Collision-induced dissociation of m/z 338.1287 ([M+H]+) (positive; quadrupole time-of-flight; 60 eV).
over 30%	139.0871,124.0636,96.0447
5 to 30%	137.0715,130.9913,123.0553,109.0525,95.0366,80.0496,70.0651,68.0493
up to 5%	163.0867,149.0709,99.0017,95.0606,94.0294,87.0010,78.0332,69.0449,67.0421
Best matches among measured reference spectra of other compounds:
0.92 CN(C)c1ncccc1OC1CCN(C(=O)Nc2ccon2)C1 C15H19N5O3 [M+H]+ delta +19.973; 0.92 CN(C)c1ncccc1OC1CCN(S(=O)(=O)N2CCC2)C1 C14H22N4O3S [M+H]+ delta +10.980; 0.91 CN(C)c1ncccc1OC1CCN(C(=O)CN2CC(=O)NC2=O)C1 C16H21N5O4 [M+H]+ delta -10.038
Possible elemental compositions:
C14H19N5O3S (+1.7 ppm), C10H19N5O8 (-5.8 ppm), C13H22Cl2FN5 (-6.5 ppm); 62 CHNOPSFCl formulas within 10 ppm
Top-ranked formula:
C14H19N5O3S
Write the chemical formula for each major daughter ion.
139.0871 C7H11N2O+, 137.0715 C7H9N2O+, 130.9913 C3H3N2O2S+, 123.0553 C6H7N2O+, 96.0447 C5H6NO+, 80.0496 C5H6N+, 70.0651 C4H8N+, 68.0493 C4H6N+
Which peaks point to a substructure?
70.0651 = pyrrolinium (proline/pyrrolidine immonium)
What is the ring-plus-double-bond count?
8
Compound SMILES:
n1c[nH]cc1S(=O)(=O)N1CCC(Oc2cccnc2N(C)C)C1
